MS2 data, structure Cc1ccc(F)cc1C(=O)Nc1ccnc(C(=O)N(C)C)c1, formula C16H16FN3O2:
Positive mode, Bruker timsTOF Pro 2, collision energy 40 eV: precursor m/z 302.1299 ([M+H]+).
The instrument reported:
**Large (> 30 %)** 137.0401 [C8H6FO+]
**Medium (5–30 %)** 109.0452 [C7H6F+], 229.0781 [C13H10FN2O+]
**Small (≤ 5 %)** 83.0297, 94.0294
